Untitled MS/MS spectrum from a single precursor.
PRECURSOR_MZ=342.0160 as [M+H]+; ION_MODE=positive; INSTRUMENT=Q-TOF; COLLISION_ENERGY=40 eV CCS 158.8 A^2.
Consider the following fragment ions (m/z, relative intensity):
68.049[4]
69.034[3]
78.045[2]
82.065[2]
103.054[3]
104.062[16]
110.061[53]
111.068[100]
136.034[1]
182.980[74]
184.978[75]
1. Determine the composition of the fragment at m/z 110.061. C6H8NO+
2. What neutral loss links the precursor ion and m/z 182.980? C6H9NO2S
3. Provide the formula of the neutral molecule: C14H16BrNO2S
4. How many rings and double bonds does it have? 7
5. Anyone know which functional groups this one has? benzene ring; aryl bromide
6. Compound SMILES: Cc1cc(Br)ccc1CS(=O)Cc1nc(C)c(C)o1
